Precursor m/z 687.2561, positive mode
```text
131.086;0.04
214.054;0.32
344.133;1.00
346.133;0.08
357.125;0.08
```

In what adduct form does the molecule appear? [2M+H]+
Which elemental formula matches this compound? C19H21NO3S
Label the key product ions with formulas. 344.133 C19H22NO3S+, 214.054 C9H12NO3S+, 131.086 C10H11+
Identify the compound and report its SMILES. Cc1ccc(C(=O)NC2(C)Cc3ccccc3C2)cc1S(C)(=O)=O
Best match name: 3-methanesulfonyl-4-methyl-N-(2-methyl-2,3-dihydro-1H-inden-2-yl)benzamide
Instrument: Bruker timsTOF Pro 2
Energy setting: stepped 20/40/60 eV
CCS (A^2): 248.2
